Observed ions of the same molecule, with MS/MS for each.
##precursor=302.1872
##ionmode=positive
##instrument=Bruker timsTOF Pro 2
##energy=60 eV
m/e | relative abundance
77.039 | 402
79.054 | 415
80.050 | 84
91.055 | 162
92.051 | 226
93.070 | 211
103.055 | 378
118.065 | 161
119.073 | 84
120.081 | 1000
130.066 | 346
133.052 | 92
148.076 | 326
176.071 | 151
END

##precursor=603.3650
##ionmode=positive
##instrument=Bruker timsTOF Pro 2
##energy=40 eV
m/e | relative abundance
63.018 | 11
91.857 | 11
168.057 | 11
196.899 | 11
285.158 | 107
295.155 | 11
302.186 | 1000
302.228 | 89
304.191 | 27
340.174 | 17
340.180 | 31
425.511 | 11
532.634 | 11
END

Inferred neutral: 301.1799 from 302.1872 as [M+H]+, 301.1789 from 603.3650 as [2M+H]+
Empirical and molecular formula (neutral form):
C17H23N3O2
Write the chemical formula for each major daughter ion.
from the [2M+H]+ precursor, 302.186 C17H24N3O2+; 285.158 C17H21N2O2+
Resolved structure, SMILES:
NC12CCCC1CN(C(=O)c1cc(=O)[nH]c3c1CCCC3)C2
